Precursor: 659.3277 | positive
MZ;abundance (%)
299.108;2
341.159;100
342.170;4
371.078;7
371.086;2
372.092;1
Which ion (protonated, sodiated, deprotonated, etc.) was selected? [2M+Na]+. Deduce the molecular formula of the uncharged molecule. C16H22N4O3. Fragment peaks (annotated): 341.159 C16H22N4NaO3+. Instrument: Bruker timsTOF Pro 2. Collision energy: 40 eV. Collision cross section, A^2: 251.2.
